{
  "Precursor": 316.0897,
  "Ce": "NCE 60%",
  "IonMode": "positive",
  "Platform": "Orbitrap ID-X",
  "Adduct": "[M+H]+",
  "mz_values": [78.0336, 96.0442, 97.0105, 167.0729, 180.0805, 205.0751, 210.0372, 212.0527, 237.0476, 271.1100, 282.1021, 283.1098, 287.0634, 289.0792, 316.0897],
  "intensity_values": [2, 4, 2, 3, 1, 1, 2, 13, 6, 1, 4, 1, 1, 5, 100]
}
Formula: C19H13N3S
Smiles: c1ccc(-c2cc(-c3cccs3)cc(-c3ccccn3)n2)nc1
